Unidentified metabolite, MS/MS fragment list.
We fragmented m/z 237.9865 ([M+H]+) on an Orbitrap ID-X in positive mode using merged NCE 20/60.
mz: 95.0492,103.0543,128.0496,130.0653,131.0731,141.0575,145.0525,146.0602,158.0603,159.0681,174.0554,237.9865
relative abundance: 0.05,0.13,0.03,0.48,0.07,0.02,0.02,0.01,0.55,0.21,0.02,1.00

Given [M+H]+, one obtains M = 237.9865 - 1.0073 = 236.9792 Da.
Allowing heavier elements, C10H8BrNO fits at +1.3 ppm (RDBE 7).
So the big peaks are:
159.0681 C10H9NO+, loss of a bromine radical (Br)
158.0603 C10H8NO+, loss of hydrogen bromide (BrH)
131.0731 C9H9N+, loss of CBrO
130.0653 C9H8N+, loss of CHBrO
Which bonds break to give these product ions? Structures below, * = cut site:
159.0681 *c1cc(C)c2cccnc2c1O
158.0603 *c1cc(C)c2cccnc2c1O
Molecule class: Quinolines and derivatives / Haloquinolines
Verdict: Tilbroquinol, formula C10H8BrNO, SMILES Cc1cc(Br)c(O)c2ncccc12.
